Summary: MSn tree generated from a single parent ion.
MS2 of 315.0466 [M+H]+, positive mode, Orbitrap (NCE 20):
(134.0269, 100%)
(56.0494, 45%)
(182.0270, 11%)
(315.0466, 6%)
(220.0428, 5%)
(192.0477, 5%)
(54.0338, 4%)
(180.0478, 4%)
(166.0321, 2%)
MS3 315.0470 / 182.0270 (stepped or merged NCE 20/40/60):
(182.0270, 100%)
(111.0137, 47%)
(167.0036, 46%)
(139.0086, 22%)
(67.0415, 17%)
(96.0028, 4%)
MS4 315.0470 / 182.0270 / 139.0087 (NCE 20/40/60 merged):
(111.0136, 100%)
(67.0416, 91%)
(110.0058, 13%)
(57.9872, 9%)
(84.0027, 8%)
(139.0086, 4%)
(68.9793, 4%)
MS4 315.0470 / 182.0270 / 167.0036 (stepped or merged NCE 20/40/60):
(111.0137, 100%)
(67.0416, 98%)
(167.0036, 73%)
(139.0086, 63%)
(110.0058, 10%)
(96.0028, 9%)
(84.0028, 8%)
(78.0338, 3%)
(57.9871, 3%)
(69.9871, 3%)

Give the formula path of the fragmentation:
C12H15N2O4S2+, minus C4H7NO2S gives C8H8NO2S+, minus C2H3O gives C6H5NOS+
C12H15N2O4S2+, minus C4H7NO2S gives C8H8NO2S+, minus CH3 gives C7H5NO2S+
{"formula": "C12H14N2O4S2", "smiles": "COc1cccc2sc(OC3CN(S(C)(=O)=O)C3)nc12"}
